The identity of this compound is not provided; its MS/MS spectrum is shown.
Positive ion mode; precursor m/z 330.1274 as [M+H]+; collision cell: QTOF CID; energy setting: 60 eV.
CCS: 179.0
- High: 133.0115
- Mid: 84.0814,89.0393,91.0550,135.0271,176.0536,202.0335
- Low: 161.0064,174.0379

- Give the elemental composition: C17H19N3O2S
- Suggested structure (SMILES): Cc1nc(-c2ccccc2)c(C(=O)NC2CCCCNC2=O)s1
